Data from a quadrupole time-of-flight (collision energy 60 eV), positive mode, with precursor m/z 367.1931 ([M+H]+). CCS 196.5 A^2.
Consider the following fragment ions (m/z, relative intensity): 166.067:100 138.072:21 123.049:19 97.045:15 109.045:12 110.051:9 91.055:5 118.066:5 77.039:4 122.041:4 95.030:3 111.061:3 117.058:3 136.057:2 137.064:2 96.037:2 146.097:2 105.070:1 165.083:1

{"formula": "C21H23FN4O", "smiles": "Cc1ccc(C)c(-n2ncc(NC(=O)c3ccc(N(C)C)cc3F)c2C)c1"}
